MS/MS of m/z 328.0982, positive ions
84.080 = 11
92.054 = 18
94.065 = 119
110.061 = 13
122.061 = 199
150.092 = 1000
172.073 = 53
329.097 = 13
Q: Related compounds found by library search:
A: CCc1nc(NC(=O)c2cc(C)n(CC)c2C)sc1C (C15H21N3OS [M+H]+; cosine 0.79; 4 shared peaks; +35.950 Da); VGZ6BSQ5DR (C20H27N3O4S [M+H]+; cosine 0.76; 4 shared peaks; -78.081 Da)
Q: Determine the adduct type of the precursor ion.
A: [M+Na]+
Q: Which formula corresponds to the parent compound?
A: C16H19NO3S
Q: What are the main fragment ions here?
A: 150.092 C9H12NO+; 122.061 C7H8NO+; 94.065 C6H8N+
Q: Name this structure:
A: 4-methyl-1-[3-(3-methylbenzenesulfonyl)propyl]-1,2-dihydropyridin-2-one
Q: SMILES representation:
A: n1(CCCS(=O)(=O)c2cccc(C)c2)ccc(C)cc1=O
Q: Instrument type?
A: Bruker timsTOF Pro 2
Q: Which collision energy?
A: 40 eV
Q: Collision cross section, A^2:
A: 176.8
